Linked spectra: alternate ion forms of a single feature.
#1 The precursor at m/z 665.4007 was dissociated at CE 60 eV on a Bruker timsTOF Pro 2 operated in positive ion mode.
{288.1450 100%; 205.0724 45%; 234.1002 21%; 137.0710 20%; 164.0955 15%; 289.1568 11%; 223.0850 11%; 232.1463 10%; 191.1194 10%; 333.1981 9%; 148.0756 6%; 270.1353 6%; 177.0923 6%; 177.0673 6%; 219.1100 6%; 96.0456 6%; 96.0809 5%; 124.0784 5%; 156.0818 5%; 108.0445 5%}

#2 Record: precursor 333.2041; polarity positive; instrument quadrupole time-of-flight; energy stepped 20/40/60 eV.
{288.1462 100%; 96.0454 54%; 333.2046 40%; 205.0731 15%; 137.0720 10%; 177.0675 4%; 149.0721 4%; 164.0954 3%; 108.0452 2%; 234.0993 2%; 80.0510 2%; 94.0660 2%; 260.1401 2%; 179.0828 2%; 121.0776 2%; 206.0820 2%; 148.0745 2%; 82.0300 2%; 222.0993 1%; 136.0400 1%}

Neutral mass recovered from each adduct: 332.1967 from 665.4007 as [2M+H]+; 332.1968 from 333.2041 as [M+H]+.
Question: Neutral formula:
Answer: C16H24N6O2
Question: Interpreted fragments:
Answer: from the [M+H]+ precursor, 288.1462 C14H18N5O2+; 205.0731 C9H9N4O2+; 137.0720 C7H9N2O+; 96.0454 C5H6NO+
Question: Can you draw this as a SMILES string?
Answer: Cc1cc(Cn2nnc(C(=O)NCC(C3CC3)N(C)C)c2C)on1
